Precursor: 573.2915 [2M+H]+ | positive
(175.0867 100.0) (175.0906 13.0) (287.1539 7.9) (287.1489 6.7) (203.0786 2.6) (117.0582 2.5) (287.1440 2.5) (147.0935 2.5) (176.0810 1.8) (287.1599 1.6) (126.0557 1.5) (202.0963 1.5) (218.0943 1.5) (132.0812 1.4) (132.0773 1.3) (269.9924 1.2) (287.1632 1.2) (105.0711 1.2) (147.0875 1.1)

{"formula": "C15H18N4O2", "smiles": "CC(C)c1noc(CNc2ccc3c(c2)CCNC3=O)n1", "instrument": "Bruker timsTOF Pro 2", "collision_energy": "60 eV", "ccs": "243.8"}
